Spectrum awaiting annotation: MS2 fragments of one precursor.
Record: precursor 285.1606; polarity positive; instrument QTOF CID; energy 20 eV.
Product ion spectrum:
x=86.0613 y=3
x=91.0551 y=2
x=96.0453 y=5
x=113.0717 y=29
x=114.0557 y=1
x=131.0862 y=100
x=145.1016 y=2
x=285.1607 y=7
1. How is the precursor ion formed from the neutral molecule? [M+H]+
2. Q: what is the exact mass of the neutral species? 284.1525
3. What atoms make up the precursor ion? C17H21N2O2+
4. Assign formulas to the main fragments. 131.0862 C10H11+; 113.0717 C5H9N2O+; 96.0453 C5H6NO+
5. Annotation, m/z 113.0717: C5H9N2O+
6. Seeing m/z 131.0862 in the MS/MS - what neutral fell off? C7H10N2O2
7. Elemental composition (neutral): C17H20N2O2
8. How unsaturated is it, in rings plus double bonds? 9
9. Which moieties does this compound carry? amide, benzene ring
10. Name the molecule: N-(3,5-dimethyl-1,2-oxazol-4-yl)-2-(1,2,3,4-tetrahydronaphthalen-1-yl)acetamide
11. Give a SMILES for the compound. Cc1noc(C)c1NC(=O)CC1CCCc2ccccc21
